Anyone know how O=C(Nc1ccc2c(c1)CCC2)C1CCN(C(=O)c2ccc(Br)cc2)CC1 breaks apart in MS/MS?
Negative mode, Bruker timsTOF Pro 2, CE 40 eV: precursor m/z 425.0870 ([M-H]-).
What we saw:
(78.919 349) [Br-]
(93.035 23) [C6H5O-]
(130.065 39) [C9H8N-]
(132.082 845) [C9H10N-]
(154.951 233) [C6H4Br-]
(197.956 1000) [C7H5BrNO-]
(226.124 151) [C15H16NO-]
(248.011 25) [C12H11BrN-]
(266.017 116) [C12H13BrNO-]
(291.991 27)
(291.997 109) [C13H11BrNO2-]
(425.088 27) [C22H22BrN2O2-]
Collision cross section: 209.1
